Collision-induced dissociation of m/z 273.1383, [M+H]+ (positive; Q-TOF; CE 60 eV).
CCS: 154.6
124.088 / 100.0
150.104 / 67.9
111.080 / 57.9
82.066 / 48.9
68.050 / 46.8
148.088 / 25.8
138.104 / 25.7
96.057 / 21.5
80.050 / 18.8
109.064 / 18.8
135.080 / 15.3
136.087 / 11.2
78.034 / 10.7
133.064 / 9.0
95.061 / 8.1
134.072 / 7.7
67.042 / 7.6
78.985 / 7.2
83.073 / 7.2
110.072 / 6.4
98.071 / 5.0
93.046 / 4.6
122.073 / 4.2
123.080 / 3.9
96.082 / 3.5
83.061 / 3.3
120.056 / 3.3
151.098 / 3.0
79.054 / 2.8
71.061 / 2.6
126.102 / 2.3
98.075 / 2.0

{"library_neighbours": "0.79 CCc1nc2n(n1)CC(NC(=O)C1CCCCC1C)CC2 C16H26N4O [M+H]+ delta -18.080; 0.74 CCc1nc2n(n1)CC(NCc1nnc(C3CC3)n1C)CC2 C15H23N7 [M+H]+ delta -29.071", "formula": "C11H20N4O2S", "fragments": "150.104 C8H12N3+; 148.088 C8H10N3+; 124.088 C6H10N3+; 82.066 C5H8N+; 68.050 C4H6N+", "name": "2-ethyl-N-(2-methanesulfonylethyl)-5H,6H,7H,8H-[1,2,4]triazolo[1,5-a]pyridin-6-amine", "smiles": "CCc1nc2n(n1)CC(NCCS(C)(=O)=O)CC2"}
